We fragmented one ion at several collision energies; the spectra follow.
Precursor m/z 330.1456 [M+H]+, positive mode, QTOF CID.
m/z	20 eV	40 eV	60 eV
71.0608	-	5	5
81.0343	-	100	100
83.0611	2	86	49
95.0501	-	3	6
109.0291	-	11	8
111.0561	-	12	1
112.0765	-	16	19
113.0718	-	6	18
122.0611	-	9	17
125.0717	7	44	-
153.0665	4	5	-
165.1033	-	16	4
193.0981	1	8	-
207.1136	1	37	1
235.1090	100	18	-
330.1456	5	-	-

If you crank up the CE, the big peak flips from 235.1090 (C12H15N2O3+) to 81.0343 (C5H5O+).
Q: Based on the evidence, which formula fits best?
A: C17H19N3O4
Q: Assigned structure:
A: N1(C(=O)c2ccc(Cn3ccccc3=O)o2)CCN(C(C)=O)CC1
